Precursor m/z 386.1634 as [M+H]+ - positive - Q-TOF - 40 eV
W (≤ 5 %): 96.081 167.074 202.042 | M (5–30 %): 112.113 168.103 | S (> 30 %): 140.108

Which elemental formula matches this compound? C21H24ClN3O2. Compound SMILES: O=C(CN1CCCCCCC1=O)NC(c1cccc(Cl)c1)c1ccccn1.
